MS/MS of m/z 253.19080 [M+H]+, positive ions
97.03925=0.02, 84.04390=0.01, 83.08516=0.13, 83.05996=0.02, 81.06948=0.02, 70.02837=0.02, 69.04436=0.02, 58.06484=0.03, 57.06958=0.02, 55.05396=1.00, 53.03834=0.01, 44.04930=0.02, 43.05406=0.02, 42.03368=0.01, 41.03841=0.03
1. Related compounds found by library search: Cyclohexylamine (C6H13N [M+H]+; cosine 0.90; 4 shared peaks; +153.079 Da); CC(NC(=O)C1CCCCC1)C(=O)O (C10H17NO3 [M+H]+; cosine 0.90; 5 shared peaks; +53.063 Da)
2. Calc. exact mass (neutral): 252.1838
3. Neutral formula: C14H24N2O2
4. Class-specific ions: 57.06958 = butyl cation
5. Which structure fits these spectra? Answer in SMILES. CC(C)CC1COC(C2=NC(CC(C)C)CO2)=N1
6. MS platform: Orbitrap ID-X
7. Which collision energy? 60% (normalized)
